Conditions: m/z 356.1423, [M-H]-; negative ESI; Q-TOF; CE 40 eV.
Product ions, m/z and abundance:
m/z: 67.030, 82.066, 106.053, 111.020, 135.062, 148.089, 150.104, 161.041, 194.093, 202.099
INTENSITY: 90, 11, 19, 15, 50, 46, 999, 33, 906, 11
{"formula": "C19H20FN3O3", "smiles": "O=C(O)c1cn[nH]c1C1CCCCN1C(=O)CC=Cc1ccc(F)cc1"}
